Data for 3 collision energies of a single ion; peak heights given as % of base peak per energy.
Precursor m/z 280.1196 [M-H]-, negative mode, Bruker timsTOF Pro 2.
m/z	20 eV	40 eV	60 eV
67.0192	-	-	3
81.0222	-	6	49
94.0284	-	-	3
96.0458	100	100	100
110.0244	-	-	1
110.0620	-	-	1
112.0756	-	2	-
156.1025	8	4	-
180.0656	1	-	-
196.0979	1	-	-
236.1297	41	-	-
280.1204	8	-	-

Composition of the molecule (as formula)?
C14H19NO5
Annotation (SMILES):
C(CC(=O)NCc1ccc(C(=O)O)o1)C1CCC(C)O1
Name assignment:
5-{[3-(5-methyloxolan-2-yl)propanamido]methyl}furan-2-carboxylic acid
